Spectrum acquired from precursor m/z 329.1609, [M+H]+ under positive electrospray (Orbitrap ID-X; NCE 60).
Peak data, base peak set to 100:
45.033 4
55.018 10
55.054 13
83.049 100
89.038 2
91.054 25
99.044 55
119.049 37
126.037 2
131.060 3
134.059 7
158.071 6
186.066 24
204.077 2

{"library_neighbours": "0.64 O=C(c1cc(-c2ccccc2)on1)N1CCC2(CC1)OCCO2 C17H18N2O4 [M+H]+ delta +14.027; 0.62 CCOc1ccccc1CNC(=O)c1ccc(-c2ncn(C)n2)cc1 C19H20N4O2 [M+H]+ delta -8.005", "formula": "C17H20N4O3", "precursor_ion": "C17H21N4O3+", "fragments": "119.049 C8H7O+, 99.044 C5H7O2+, 83.049 C5H7O+", "diagnostic_ions": "91.054 = benzyl/tropylium", "name": "8-{3-[(1H-1,2,4-TRIAZOL-1-YL)METHYL]BENZOYL}-1,4-DIOXA-8-AZASPIRO[4.5]DECANE", "smiles": "O=C(c1cccc(Cn2cncn2)c1)N1CCC2(CC1)OCCO2"}
